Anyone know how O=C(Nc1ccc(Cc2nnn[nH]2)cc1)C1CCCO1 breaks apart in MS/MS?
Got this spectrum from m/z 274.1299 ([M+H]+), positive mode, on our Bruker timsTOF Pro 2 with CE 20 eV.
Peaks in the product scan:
mass/charge	I	label
204.1025	100	C12H14NO2+
176.0935	71	C8H10N5+
106.0654	54	C7H8N+
71.0493	50	C4H7O+
274.1300	13	C13H16N5O2+
CCS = 168.2
